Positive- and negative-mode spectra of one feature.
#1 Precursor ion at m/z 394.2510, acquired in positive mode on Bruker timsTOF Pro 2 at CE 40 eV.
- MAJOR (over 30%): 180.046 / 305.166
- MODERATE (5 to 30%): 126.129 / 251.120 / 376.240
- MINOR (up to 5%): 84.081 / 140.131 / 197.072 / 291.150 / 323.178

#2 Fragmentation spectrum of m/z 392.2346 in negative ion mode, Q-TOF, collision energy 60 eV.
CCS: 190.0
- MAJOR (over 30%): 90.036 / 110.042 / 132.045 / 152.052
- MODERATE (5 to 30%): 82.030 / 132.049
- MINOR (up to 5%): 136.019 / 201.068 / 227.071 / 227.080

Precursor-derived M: 393.2437 from 394.2510 as [M+H]+; 393.2419 from 392.2346 as [M-H]-.
Based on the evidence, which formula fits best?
C21H32FN3O3
What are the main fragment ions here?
from the [M+H]+ precursor, 376.240 C21H31FN3O2+; 305.166 C17H22FN2O2+; 251.120 C13H16FN2O2+; 180.046 C9H7FNO2+; 126.129 C8H16N+
What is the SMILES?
CCC1CN(C(=O)c2cc(NC(C)=O)ccc2F)C(CC)CN1CC(C)(C)O
